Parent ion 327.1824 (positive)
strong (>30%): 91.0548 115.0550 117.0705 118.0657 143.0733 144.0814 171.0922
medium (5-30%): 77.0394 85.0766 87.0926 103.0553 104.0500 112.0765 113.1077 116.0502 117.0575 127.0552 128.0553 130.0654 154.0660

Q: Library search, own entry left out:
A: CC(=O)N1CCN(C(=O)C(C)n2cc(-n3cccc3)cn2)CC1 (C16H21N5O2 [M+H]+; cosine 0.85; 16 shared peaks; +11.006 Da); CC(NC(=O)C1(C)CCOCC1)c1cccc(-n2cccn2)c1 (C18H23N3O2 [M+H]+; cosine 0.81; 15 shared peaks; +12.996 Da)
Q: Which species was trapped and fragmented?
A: [M+H]+
Q: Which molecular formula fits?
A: C18H22N4O2
Q: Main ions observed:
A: 171.0922 C11H11N2+; 112.0765 C6H10NO+; 87.0926 C4H11N2+; 85.0766 C4H9N2+; 77.0394 C6H5+
Q: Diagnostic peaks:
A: 77.0394 = phenyl
Q: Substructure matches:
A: amide; benzene ring; piperazine; pyrazole
Q: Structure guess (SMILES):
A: n1cc(-c2ccccc2)cn1C(C)C(=O)N1CCN(C(C)=O)CC1
Q: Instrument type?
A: Bruker timsTOF Pro 2
Q: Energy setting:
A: 60 eV
Q: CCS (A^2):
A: 175.4
